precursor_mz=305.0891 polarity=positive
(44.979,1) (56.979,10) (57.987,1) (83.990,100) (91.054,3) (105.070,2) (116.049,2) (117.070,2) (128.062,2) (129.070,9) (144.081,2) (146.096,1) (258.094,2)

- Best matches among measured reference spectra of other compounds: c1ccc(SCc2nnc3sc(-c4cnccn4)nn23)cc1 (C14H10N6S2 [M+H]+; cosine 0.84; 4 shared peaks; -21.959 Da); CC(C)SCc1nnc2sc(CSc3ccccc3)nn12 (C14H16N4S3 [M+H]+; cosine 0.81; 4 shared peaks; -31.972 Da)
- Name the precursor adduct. [M+H]+
- Computed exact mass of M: 304.0816
- Suggest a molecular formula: C14H16N4S2
- 2D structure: CSCc1nnc2sc(CCCc3ccccc3)nn12
- MS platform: Orbitrap ID-X
- CE: NCE 60%
